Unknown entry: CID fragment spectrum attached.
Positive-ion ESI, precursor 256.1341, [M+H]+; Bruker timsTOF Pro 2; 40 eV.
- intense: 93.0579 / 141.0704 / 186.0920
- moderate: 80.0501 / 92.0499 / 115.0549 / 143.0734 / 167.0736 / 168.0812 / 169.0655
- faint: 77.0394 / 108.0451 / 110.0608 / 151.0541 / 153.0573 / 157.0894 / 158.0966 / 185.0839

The [M+H]+ assignment implies a neutral mass of 256.1341 - 1.0073 = 255.1268 Da.
16 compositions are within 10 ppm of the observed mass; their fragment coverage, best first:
C16H17NO2 +3.5 ppm, 98%
C9H14FN7O +9.6 ppm, 98%
C7H19FN5O2P +3.1 ppm, 79%
Candidate C16H17NO2 preferred (+3.5 ppm, RDBE 9); candidates such as C9H14FN7O achieve the same coverage only with more heteroatom kinds.
Major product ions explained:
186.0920 C12H12NO+, loss of C4H6O
168.0812 C12H10N+, loss of C4H8O2
141.0704 C11H9+, loss of C5H9NO2
93.0579 C6H7N+, loss of C10H11O2
80.0501 C5H6N+, loss of C11H12O2
Annotation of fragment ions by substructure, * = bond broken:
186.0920 *Nc1cccc(Oc2ccccc2)c1
93.0579 *Nc1cccc(*)c1
Record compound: N-(3-phenoxyphenyl)butanamide [C16H17NO2] CCCC(=O)Nc1cccc(Oc2ccccc2)c1
